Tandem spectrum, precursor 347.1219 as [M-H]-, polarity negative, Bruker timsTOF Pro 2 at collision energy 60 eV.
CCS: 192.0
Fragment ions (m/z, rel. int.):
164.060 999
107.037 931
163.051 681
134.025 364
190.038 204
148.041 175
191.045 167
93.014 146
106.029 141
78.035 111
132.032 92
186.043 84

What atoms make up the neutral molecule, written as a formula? C18H18F2N2O3
Structure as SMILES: CNC(=O)c1cc(OC)ccc1NC(=O)CCc1cc(F)ccc1F
Identify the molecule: 2-[3-(2,5-difluorophenyl)propanamido]-5-methoxy-N-methylbenzamide
